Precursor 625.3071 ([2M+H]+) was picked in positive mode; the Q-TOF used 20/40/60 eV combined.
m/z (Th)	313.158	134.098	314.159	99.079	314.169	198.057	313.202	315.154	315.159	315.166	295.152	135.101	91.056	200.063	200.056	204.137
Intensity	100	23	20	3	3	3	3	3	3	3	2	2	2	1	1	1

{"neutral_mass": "312.1508", "formula": "C15H24N2O3S", "precursor_ion": "C30H49N4O6S2+", "fragments": "198.057 C9H12NO2S+; 134.098 C9H12N+; 99.079 C6H11O+", "rdbe": "5", "groups": "secondary amine; sulfonamide; benzene ring", "smiles": "CC(NCc1ccc(S(=O)(=O)N(C)C)cc1)C1CCCO1"}
